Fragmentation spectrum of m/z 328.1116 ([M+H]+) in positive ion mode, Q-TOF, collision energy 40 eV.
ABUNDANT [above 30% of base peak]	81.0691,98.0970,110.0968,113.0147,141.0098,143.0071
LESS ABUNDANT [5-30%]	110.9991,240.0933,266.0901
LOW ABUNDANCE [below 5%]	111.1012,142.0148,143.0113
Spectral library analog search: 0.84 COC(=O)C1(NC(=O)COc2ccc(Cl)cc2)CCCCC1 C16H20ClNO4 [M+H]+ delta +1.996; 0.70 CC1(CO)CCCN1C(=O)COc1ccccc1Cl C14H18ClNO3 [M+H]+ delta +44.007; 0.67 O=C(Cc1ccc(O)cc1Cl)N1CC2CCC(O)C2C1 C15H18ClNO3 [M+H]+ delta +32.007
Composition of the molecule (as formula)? C17H17N3O2S
Which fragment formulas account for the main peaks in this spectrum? 110.0968 C7H12N+, 98.0970 C6H12N+, 81.0691 C6H9+
Please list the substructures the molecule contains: amide, alcohol, nitrile, pyridine, piperidine, thiophene
Please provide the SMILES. N#Cc1csc(C(=O)N2CCC(O)(Cc3ccncc3)CC2)c1
Putative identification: 5-{4-hydroxy-4-[(pyridin-4-yl)methyl]piperidine-1-carbonyl}thiophene-3-carbonitrile
